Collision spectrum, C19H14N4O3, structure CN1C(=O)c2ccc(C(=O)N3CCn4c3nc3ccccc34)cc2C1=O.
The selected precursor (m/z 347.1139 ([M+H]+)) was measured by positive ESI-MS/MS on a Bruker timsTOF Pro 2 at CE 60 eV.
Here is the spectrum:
strong (>30%): 103.018 [C7H3O+]
medium (5-30%): 188.037 160.041 [C9H6NO2+] 132.069 [C8H8N2+] 131.061 [C8H7N2+] 75.024 [C6H3+] 74.016 [C6H2+]
weak (<5%): 158.072 [C9H8N3+]
CCS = 185.5
